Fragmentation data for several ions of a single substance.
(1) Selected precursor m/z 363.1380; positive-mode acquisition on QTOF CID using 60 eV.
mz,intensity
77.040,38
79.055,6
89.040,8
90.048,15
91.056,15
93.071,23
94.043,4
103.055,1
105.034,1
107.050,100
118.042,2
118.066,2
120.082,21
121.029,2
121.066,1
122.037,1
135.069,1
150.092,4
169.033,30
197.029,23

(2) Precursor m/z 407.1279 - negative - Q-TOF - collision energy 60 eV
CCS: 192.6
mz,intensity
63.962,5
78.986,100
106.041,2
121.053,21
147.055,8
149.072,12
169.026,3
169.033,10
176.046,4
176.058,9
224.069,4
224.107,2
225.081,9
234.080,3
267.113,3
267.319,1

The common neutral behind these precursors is 362.1307 from 363.1380 as [M+H]+, 362.1297 from 407.1279 as [M+HCOO]-.
formula: C18H22N2O4S
fragments: from the [M+HCOO]- precursor, 169.033 C8H9O2S-, 149.072 C8H9N2O-, 147.055 C8H7N2O-, 121.053 C7H7NO-, 78.986 CH3O2S-
smiles: c1(S(C)(=O)=O)ccc(C)c(C(=O)NCc2ncc(C)c(OC)c2C)c1
